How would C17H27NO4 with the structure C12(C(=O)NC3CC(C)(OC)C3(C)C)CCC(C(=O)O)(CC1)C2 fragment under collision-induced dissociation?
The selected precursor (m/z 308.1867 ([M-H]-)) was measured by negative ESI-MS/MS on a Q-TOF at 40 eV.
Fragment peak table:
308.1877/100|148.0766/33|232.1704/26|164.1072/25|236.1282/21|192.1393/17|208.0984/12|214.1606/11
276.1610/11|110.0976/10|264.1965/10|149.0839/8|138.0922/8|121.0653/8|94.0292/4|205.1606/4
136.0756/3|108.0819/3
Collision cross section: 190.5
